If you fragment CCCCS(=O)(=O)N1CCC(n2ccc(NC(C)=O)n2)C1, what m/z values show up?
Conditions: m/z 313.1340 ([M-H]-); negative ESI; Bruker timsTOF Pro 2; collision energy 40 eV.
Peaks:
above 30% of base peak: [82.0408, 108.0191, 124.0531]
5-30%: [78.9737, 79.9814, 82.0460, 123.0474, 136.0460]
Collision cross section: 171.0
